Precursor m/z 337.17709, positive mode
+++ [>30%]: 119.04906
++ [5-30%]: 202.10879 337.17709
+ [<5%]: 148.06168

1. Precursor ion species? [M+H]+
2. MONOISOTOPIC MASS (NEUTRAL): 336.1699
3. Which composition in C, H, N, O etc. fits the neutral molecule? C18H20N6O
4. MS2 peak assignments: 202.10879 C10H12N5+; 148.06168 C6H6N5+; 119.04906 C8H7O+
5. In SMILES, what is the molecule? c1ccc(C)c(C(=O)NC2CCN(c3ncnc4nc[nH]c34)CC2)c1
6. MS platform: Orbitrap ID-X
7. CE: 30% (normalized)
